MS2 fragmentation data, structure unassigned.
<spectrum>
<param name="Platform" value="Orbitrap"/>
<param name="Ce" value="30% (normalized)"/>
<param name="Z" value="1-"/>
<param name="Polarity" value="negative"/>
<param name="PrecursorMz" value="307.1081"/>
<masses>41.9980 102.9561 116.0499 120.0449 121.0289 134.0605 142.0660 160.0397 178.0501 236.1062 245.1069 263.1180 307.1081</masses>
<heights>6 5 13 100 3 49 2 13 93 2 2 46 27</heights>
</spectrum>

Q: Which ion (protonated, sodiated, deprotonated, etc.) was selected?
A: [M-H]-
Q: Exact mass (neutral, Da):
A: 308.1161
Q: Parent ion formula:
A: C18H15N2O3-
Q: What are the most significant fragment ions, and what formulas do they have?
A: 263.1180 C17H15N2O-, 178.0501 C9H8NO3-, 160.0397 C9H6NO2-, 134.0605 C8H8NO-, 120.0449 C7H6NO-
Q: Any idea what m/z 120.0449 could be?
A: C7H6NO-
Q: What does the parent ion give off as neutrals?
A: CO2 (carbon dioxide) to 263.1180
Q: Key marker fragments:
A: 41.9980 = cyanate
Q: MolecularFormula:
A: C18H16N2O3
Q: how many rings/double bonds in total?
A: 12
Q: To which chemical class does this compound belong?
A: Benzenoids > Benzene and substituted derivatives
Q: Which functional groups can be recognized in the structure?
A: carboxylic acid; amide; benzene ring; indole
Q: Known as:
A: N-benzoyltryptophan
Q: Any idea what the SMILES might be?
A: O=C(NC(Cc1c[nH]c2ccccc12)C(=O)O)c1ccccc1
